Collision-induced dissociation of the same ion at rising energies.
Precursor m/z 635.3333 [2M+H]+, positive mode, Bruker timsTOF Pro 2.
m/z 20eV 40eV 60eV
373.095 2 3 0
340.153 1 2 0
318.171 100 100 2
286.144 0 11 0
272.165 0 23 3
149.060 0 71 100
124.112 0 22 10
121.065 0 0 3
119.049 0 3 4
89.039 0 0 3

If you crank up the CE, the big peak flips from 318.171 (C18H24NO4+) to 149.060 (C9H9O2+).
Determine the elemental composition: C18H23NO4. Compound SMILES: COCc1cccc(C(=O)N2C(C(=O)O)CC3CCCCC32)c1.
